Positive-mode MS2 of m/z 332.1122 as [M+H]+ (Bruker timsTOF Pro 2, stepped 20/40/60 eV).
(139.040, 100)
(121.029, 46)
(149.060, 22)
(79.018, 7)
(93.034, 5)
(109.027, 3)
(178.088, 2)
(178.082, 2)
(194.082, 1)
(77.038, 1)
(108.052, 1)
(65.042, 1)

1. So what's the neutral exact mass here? 331.1056
2. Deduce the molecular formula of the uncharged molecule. C17H17NO6
3. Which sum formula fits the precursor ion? C17H18NO6+
4. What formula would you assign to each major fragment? 149.060 C9H9O2+, 139.040 C7H7O3+, 121.029 C7H5O2+, 93.034 C6H5O+, 79.018 C5H3O+
5. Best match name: 2-methyl-5-{[(3-methyl-2,3-dihydro-1,4-benzodioxin-2-yl)formamido]methyl}furan-3-carboxylic acid
6. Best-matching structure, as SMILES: Cc1oc(CNC(=O)C2Oc3ccccc3OC2C)cc1C(=O)O
